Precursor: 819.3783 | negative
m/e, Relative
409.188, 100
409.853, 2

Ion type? [2M-H]-
Which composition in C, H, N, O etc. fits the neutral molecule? C22H26N4O4
Assign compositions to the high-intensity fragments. 409.188 C22H25N4O4-
Which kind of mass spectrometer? Bruker timsTOF Pro 2
Energy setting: 20 eV
CCS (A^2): 280.9
